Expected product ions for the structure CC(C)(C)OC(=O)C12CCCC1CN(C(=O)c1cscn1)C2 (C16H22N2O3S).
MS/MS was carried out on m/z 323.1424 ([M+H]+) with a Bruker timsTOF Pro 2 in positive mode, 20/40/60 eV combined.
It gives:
INTENSE (> 30 %): 111.987 [C4H2NOS+] 175.124. MODERATE (5–30 %): 267.070 267.077.
